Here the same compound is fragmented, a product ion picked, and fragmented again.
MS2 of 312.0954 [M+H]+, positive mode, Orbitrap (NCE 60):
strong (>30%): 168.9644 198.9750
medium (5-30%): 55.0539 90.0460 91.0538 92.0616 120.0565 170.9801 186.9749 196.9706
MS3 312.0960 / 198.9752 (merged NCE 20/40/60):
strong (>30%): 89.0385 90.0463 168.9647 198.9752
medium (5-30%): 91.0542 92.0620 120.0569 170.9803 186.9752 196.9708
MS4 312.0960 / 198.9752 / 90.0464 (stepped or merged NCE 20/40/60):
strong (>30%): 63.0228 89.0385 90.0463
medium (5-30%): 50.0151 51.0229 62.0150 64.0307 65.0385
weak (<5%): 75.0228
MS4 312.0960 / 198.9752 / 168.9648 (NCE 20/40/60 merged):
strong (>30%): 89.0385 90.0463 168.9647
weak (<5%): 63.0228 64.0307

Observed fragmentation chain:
C15H23BrNO+, minus C7H15N gives C8H8BrO+, minus CH2BrO gives C7H6+
C15H23BrNO+, minus C7H15N gives C8H8BrO+, minus CH2O gives C7H6Br+
FORMULA	C15H22BrNO
SMILES	COc1ccc(Br)cc1CNC1CCCCC1C
